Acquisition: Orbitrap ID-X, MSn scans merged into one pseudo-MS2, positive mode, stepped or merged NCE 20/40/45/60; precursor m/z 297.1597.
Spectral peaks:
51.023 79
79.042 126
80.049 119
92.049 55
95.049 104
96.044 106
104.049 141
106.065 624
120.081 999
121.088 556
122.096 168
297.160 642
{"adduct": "[M+H]+", "candidate_formulas": "C18H20N2O2 (-0.2 ppm), C10H22ClFN6O (-1.2 ppm), C12H26Cl2N4 (-3.5 ppm), C13H20F4N2O (+4.2 ppm); 12 CHNOPSFCl formulas within 5 ppm", "formula": "C18H20N2O2", "smiles": "COc1ccc2c(c1)CCN2C(=O)C(C)(C)c1cccnc1"}
